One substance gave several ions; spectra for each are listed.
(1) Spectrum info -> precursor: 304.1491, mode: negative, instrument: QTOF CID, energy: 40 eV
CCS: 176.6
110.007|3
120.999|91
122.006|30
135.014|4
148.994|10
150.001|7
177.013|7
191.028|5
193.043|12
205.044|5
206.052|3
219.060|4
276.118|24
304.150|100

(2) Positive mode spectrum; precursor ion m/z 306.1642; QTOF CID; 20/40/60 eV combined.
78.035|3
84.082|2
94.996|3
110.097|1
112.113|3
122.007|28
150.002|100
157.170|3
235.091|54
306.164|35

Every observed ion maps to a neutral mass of 305.1564 from 304.1491 as [M-H]-; 305.1569 from 306.1642 as [M+H]+.
Neutral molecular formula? C16H23N3OS
Q: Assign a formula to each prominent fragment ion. from the [M+H]+ precursor, 235.091 C12H15N2OS+; 150.002 C7H4NOS+; 122.007 C6H4NS+; 112.113 C7H14N+; 78.035 C5H4N+
Structure, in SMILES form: CCN(CCCN1CCCC1)C(=O)c1cc2[nH]ccc2s1
